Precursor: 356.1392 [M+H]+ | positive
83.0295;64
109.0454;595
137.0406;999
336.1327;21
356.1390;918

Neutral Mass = 355.1308
Candidate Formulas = C11H19F6N3O3 (-3.2 ppm), C17H17F4N3O (+3.2 ppm), C10H21N5O9 (-5.6 ppm), C10H14F5N9 (+7.6 ppm); 72 CHNOPSFCl formulas within 10 ppm
Formula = C17H17F4N3O
Precursor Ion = C17H18F4N3O+
Groups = amide; benzene ring; piperidine; imidazole; trifluoromethyl; aryl fluoride
Smiles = Cc1ccc(F)cc1C(=O)N1CCCC(c2ncc(C(F)(F)F)[nH]2)C1
Instrument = Bruker timsTOF Pro 2
Collision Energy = stepped 20/40/60 eV
Ccs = 176.3
